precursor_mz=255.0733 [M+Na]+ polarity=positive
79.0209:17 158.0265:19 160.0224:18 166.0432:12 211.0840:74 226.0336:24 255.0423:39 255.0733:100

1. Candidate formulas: C8H16F3O2P (+0.3 ppm), C7H13ClN6O (+0.6 ppm), C6H13N6O2P (+1.4 ppm), C12H12N2O3 (-3.1 ppm), C12H15ClF2 (+4.5 ppm); 8 CHNOPSFCl formulas within 5 ppm
2. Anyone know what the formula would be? C12H12N2O3
3. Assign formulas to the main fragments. 226.0336 C10H7N2NaO3+; 211.0840 C11H12N2NaO+
4. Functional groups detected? carboxylic acid, methoxy, benzene ring, imidazole
5. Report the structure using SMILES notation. COc1ccc(C)cc1-n1cnc(C(=O)O)c1
6. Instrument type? Orbitrap ID-X
7. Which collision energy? 20% (normalized)
